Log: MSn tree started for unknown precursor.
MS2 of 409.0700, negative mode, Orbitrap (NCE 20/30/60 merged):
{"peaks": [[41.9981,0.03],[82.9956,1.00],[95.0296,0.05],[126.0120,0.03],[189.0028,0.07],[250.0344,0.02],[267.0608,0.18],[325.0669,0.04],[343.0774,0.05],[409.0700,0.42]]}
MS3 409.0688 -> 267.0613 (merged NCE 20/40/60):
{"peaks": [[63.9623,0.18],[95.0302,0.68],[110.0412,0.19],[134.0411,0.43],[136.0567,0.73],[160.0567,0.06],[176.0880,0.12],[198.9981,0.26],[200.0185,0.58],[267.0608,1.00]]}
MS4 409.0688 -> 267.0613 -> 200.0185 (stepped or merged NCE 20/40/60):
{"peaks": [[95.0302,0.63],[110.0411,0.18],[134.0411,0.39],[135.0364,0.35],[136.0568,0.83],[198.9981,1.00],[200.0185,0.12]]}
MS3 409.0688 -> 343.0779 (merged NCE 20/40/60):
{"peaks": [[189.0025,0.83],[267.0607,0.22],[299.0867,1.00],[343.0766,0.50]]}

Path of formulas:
C18H18FN2O4S2- -(C6H6O2S)-> C12H12FN2O2S- -(C4H5N)-> C8H7FNO2S-
adduct	[M-H]-
formula	C18H19FN2O4S2
smiles	COc1ccc(F)cc1S(=O)(=O)N1CC2CC1CC2NC(=O)c1cccs1
